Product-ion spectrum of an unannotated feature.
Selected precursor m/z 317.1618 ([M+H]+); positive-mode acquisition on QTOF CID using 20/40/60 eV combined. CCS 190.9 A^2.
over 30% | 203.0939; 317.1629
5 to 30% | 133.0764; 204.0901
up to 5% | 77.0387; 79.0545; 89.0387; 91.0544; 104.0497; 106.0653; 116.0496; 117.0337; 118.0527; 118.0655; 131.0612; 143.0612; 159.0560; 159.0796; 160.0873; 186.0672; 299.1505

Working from [M+H]+: M = 317.1618 - 1.0073 = 316.1545 Da.
formula_candidates=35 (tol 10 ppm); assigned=C16H20N4O3; error=+3.1 ppm; rdbe=9
Key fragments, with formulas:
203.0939 C10H11N4O+, loss of C6H10O2
186.0672 C10H8N3O+, loss of C6H13NO2
160.0873 C9H10N3+, loss of C7H11NO3
106.0653 C7H8N+, loss of C9H13N3O3
89.0387 C7H5+, loss of C9H16N4O3
Give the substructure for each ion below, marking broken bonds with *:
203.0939 *NC(=O)c1ccc(-n2cncn2)c(C)c1
186.0672 *C(=O)c1ccc(-n2cncn2)c(C)c1
160.0873 *c1ccc(-n2cncn2)c(C)c1
89.0387 *c1ccc(*)c(C)c1
The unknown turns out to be N-[4-(hydroxymethyl)oxan-4-yl]-3-methyl-4-(1H-1,2,4-triazol-1-yl)benzamide; its formula is C16H20N4O3 and its SMILES is Cc1cc(C(=O)NC2(CO)CCOCC2)ccc1-n1cncn1.
Be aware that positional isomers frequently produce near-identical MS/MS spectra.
